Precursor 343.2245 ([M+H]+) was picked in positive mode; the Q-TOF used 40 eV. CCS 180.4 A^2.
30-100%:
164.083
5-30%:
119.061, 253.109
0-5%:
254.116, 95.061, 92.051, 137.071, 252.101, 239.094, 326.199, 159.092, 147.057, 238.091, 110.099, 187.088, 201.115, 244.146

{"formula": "C18H26N6O", "fragments": "254.116 C14H14N4O+, 253.109 C14H13N4O+, 164.083 C8H10N3O+, 119.061 C7H7N2+, 95.061 C5H7N2+", "groups": "amide; tertiary amine; pyridine; piperidine; pyrazole", "smiles": "CN(CC1CCCN(C)C1c1ccnn1C)c1ccnc(C(N)=O)c1"}
